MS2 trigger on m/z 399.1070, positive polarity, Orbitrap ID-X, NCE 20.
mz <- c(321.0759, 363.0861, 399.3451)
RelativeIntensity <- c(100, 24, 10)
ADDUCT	[M+H]+
FORMULA	C21H18O8
NEUTRAL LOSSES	H4O2 (two waters) to 363.0861
NP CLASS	Polyketides > Polycyclic aromatic polyketides
NAME	Daunomycinone
SMILES	COc1cccc2c1C(=O)c1c(O)c3c(c(O)c1C2=O)CC(O)(C(C)=O)CC3O
MAIN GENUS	Streptomyces
